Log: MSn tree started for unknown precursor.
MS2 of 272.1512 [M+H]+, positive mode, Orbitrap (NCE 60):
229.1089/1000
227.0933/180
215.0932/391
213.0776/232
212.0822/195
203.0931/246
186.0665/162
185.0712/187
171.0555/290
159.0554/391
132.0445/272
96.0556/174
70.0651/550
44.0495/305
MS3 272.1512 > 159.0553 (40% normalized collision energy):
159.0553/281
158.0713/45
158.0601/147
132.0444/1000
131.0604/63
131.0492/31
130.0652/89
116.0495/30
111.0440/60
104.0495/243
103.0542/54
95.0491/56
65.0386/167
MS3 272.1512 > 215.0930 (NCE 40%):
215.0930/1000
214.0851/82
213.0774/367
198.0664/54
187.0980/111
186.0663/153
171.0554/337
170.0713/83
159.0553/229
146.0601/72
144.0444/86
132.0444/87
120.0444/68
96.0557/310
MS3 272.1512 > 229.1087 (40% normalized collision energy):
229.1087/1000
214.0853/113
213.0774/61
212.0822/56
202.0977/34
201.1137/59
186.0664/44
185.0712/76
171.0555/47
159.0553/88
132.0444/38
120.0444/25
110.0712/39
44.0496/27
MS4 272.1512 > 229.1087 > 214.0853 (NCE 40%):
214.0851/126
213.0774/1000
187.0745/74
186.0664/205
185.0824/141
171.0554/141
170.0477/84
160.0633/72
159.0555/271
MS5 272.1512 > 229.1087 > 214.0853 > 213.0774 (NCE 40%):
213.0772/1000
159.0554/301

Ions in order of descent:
C14H18N5O+ -(C3H7N)-> C11H11N4O+
C14H18N5O+ -(C2H5N)-> C12H13N4O+ -(CH3)-> C11H10N4O+ -(H)-> C11H9N4O+
Which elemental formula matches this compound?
C14H17N5O
Which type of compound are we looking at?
Diazines / Pyridazines and derivatives
Annotated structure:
Nc1nnc(-c2ccccc2O)cc1N1CCNCC1
Q: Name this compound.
SMARCA-BD ligand 1 for Protac
